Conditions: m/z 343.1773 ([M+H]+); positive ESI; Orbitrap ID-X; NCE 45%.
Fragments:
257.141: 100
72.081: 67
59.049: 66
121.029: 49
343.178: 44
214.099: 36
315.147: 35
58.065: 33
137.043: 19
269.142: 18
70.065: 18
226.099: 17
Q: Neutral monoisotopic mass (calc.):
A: 342.1692
Q: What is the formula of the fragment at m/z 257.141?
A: C14H17N4O+
Q: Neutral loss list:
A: C2H4 (ethylene) to 315.147; C3H6O2 (C3H6O2 (methyl acetate or propionic acid)) to 269.142
Q: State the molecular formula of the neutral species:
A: C18H22N4O3
Q: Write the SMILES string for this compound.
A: CCOCC(=O)N1CCN(c2cc(=O)[nH]nc2-c2ccccc2)CC1
